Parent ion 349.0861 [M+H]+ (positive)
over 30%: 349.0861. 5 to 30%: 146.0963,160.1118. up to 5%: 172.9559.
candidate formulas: C8H18ClFN6O4S (+1.6 ppm), C9H14ClFN10S (-2.3 ppm), C18H18Cl2N2O (-2.3 ppm), C16H16N2O5S (+2.4 ppm), C8H12F4N6O5 (-4.9 ppm); 57 CHNOPSFCl formulas within 5 ppm
formula: C18H18Cl2N2O
fragments: 160.1118 C11H14N+; 146.0963 C10H12N+
rdbe: 10
groups: amide, tertiary amine, benzene ring, aryl chloride
smiles: CN1CCc2ccccc2C1CNC(=O)c1ccc(Cl)c(Cl)c1
name: BPR1M97
instrument: Orbitrap ID-X
collision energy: NCE 20
